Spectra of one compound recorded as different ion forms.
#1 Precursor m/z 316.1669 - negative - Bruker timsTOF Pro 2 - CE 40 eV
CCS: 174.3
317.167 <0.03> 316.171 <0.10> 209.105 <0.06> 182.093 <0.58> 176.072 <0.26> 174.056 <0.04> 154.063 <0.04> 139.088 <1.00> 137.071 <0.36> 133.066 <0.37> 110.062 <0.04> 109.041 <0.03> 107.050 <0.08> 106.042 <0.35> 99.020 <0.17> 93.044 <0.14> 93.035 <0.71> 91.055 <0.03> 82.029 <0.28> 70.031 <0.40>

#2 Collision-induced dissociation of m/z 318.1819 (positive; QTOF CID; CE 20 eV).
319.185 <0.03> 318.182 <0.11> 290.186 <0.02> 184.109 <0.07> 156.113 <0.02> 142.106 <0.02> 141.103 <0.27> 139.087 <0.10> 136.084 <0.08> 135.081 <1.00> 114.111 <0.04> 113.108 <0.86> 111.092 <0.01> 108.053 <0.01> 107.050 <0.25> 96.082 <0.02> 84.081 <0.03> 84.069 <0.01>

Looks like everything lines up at 317.1742 from 316.1669 as [M-H]-; 317.1746 from 318.1819 as [M+H]+ neutral.
1. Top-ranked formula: C17H23N3O3
2. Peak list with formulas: from the [M-H]- precursor, 182.093 C8H12N3O2-; 139.088 C7H11N2O-; 133.066 C9H9O-; 93.035 C6H5O-; 70.031 C3H4NO-
3. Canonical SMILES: CC(Cc1ccc(O)cc1)NC(=O)N1CCN(C2CC2)C(=O)C1
